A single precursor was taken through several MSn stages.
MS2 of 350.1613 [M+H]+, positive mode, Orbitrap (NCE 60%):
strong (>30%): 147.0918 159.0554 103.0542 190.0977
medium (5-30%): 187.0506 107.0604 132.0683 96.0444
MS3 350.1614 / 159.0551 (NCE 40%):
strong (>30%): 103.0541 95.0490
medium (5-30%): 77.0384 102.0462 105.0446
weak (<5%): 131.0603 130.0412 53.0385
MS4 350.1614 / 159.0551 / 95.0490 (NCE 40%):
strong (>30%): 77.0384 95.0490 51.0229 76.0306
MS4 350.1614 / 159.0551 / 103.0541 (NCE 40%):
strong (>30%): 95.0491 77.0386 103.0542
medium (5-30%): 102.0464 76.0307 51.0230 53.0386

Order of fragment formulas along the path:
C19H20N5O2+, minus C10H13N3O gives C9H7N2O+, minus C3N2 gives C6H7O+
C19H20N5O2+, minus C10H13N3O gives C9H7N2O+, minus CN2O gives C8H7+
1. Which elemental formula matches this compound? C19H19N5O2
2. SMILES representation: O=C(Cc1n[nH]c(=O)c2ccccc12)NC1CCN(c2ccccn2)C1
